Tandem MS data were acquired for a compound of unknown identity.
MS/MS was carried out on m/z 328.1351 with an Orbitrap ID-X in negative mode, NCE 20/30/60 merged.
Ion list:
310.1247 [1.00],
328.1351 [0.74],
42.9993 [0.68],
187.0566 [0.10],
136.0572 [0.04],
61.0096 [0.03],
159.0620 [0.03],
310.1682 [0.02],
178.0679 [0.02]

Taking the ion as [M-H]-, the neutral mass is 328.1351 + 1.0073 = 329.1424 Da.
Elemental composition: C17H20BNO5, -3.3 ppm, RDBE 9.
Taking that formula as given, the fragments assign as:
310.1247 C17H17BNO4-, loss of water (H2O)
187.0566 C10H8BO3-, loss of C7H11NO2
136.0572 C6H7BNO2-, loss of C11H12O3
42.9993 BO2-, loss of C17H19NO3
Here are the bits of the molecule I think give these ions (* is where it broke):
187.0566 *C(Cc1coc2ccccc12)B(O)O
The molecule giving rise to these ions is O=C(NC(Cc1coc2ccccc12)B(O)O)C1CC2CCC1O2 (C17H20BNO5).
